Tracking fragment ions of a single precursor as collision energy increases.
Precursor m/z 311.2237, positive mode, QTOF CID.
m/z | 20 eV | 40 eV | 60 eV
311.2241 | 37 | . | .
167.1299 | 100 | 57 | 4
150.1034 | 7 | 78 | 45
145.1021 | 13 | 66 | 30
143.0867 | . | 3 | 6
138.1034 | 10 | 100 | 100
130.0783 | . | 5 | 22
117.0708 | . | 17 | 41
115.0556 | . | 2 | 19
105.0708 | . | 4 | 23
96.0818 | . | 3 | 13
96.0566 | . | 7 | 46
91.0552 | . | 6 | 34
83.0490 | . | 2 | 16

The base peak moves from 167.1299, C8H15N4+, at the lowest energy to 138.1034, C7H12N3+, at the highest.
1. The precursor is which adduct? [M+H]+
2. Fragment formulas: 167.1299 C8H15N4+, 150.1034 C8H12N3+, 145.1021 C11H13+, 138.1034 C7H12N3+, 130.0783 C10H10+, 117.0708 C9H9+, 115.0556 C9H7+, 105.0708 C8H9+
3. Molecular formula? C19H26N4
4. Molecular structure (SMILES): c1ccc2c(c1)CCCCC2NCc1nnc2n1CCCCC2
